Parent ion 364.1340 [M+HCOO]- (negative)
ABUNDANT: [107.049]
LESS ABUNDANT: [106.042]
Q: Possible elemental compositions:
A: C16H21N3O2S (+1.1 ppm), C21H18FNO (-4.5 ppm), C9H24ClFN5O2P (+5.6 ppm), C12H21N3O7 (-6.7 ppm), C12H17N9S (+9.5 ppm); 40 CHNOPSFCl formulas within 10 ppm
Q: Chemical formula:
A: C16H21N3O2S
Q: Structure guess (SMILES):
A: Cc1nc(C(C)NC(=O)NCCOc2ccccc2C)cs1
Q: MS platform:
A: Bruker timsTOF Pro 2
Q: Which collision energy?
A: 60 eV
Q: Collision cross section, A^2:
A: 196.8
